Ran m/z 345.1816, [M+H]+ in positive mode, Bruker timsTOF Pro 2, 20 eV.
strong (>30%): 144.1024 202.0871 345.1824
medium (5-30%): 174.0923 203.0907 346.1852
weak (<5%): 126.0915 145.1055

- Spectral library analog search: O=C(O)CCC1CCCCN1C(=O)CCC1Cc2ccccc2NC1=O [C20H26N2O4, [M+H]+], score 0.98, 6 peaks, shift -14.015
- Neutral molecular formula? C19H24N2O4
- What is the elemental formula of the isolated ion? C19H25N2O4+
- Label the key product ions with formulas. 202.0871 C12H12NO2+; 174.0923 C11H12NO+; 144.1024 C7H14NO2+
- SMILES: O=C(O)CC1CCCN(C(=O)CCC2Cc3ccccc3NC2=O)C1
